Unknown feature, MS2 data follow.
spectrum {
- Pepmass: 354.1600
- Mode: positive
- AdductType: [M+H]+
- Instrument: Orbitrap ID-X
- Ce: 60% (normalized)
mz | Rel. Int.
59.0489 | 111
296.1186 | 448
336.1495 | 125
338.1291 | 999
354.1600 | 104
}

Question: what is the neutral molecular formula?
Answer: C23H19N3O
Question: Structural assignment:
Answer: CC(C)(O)c1ccc2c(c1)ncn2-c1cccc(-c2ccccc2C#N)c1
